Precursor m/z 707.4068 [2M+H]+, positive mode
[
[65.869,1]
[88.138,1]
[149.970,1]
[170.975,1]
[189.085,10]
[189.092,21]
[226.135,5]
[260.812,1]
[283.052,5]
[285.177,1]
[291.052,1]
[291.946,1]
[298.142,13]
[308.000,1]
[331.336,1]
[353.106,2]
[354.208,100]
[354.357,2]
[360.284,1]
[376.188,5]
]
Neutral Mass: 353.1991
Formula: C22H27NO3
Fragments: 354.208 C22H28NO3+; 298.142 C18H20NO3+; 189.092 C12H13O2+
Rdbe: 10
Groups: amide; phenol; benzene ring
Smiles: CC(C)(C)c1ccc(O)c(NC(=O)c2cccc(C3CCCOC3)c2)c1
Instrument: Bruker timsTOF Pro 2
Collision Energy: 40 eV
Ccs: 255.4
